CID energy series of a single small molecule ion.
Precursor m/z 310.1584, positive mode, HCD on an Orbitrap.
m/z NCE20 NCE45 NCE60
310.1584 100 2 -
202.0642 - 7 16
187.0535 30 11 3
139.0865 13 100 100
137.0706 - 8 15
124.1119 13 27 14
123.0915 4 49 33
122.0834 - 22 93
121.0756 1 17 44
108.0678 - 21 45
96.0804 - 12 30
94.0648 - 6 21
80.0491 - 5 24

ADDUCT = [M+H]+
FRAGMENTS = 202.0642 C7H12N3O2S+; 187.0535 C7H11N2O2S+; 124.1119 C8H14N+; 123.0915 C7H11N2+; 122.0834 C7H10N2+; 121.0756 C7H9N2+; 108.0678 C6H8N2+; 96.0804 C6H10N+
FORMULA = C15H23N3O2S
SMILES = CN(C)c1ccc(S(=O)(=O)N2CCCC2C2CCC2)cn1
